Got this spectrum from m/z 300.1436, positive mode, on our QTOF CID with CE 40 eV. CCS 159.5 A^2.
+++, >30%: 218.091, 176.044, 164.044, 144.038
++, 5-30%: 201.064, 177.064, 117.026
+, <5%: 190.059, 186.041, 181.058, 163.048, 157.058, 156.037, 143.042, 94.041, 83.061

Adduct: [M+H]+
Formula: C13H16F3N5
Precursor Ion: C13H17F3N5+
Smiles: Cc1cnn(C(C)C(C)Nc2nccc(C(F)(F)F)n2)c1
